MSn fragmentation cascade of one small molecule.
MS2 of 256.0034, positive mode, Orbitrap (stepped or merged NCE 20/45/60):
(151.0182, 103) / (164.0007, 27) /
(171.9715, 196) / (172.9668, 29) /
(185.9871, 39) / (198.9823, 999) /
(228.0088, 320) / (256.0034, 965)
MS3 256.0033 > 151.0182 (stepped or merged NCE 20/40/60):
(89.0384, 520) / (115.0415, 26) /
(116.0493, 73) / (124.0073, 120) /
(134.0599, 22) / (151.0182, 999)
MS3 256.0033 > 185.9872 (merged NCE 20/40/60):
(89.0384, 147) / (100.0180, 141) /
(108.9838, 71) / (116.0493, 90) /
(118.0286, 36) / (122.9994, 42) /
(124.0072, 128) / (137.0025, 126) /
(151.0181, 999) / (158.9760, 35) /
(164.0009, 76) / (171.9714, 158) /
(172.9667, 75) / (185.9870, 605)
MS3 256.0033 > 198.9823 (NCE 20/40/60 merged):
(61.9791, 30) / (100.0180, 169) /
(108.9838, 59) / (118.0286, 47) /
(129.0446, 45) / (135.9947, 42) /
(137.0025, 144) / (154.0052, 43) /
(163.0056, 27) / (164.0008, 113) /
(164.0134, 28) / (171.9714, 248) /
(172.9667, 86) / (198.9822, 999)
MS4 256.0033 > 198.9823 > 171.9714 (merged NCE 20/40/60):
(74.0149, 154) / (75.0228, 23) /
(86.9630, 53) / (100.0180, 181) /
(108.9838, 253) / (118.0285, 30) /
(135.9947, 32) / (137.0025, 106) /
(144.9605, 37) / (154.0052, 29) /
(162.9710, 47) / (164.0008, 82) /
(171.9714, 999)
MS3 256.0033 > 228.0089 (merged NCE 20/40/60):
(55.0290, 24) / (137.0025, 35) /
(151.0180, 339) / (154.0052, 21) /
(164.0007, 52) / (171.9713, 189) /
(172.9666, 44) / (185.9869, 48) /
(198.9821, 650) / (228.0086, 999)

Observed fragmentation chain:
C10H8Cl2N3O+ -(C2H2ClN2O)-> C8H6ClN+
C10H8Cl2N3O+ -(C2H2N2O)-> C8H6Cl2N+
C10H8Cl2N3O+ -(C2H3NO)-> C8H5Cl2N2+ -(CHN)-> C7H4Cl2N+
C10H8Cl2N3O+ -(CO)-> C9H8Cl2N3+
Adduct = [M+H]+
Formula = C10H7Cl2N3O
Class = Diazanaphthalenes / Benzodiazines
Name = anagrelide
Smiles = O=C1CN2Cc3c(ccc(Cl)c3Cl)NC2=N1
